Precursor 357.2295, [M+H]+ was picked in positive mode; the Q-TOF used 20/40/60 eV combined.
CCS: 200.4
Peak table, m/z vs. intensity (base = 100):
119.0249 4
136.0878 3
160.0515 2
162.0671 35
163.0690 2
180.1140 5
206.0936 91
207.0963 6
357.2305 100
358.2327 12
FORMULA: C20H28N4O2
SMILES: C1COCCN1c1ccc(NC(=O)NC23CC4CC(CC(C4)C2)C3)cn1
